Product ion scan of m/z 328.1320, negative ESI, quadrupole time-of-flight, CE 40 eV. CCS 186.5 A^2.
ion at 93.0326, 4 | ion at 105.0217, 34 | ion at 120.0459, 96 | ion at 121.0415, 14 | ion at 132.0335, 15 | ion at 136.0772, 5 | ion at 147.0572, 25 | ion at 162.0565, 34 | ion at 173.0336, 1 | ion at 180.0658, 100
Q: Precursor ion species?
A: [M-H]-
Q: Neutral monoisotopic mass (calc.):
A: 329.1376
Q: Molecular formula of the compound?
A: C17H19N3O4
Q: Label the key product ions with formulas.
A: 180.0658 C9H10NO3-; 120.0459 C7H6NO-; 105.0217 C6H3NO-
Q: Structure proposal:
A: Cn1cc(-c2ccoc2C(=O)NC2CC3CC(C(=O)O)CC32)cn1
